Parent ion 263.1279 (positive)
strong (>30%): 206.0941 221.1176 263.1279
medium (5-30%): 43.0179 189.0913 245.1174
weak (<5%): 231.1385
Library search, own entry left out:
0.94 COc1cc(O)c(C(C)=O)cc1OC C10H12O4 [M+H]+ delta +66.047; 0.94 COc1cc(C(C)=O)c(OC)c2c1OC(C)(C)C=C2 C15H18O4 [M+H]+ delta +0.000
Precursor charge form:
[M+H]+
So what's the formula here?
C15H18O4
Identify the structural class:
Terpene lactones
Natural-product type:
Terpenoids > Sesquiterpenoids > Eudesmane sesquiterpenoids
Structure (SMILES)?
C=C1C(=O)OC2CC(C)C3=CC(=O)C(O)C3(C)CC12
Molecule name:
1-Dehydroperuvinine
Has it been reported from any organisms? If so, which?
Parthenium tomentosum
Which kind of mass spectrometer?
Orbitrap ID-X
CE:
20% (normalized)
